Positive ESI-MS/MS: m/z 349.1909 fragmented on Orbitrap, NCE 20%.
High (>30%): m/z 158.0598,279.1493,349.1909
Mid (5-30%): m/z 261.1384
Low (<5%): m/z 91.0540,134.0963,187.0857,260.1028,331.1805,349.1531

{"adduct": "[M+H]+", "formula": "C22H24N2O2", "smiles": "c1c(N(Cc2cc3ccccc3[nH]c2=O)C(=O)CCC)ccc(C)c1C"}
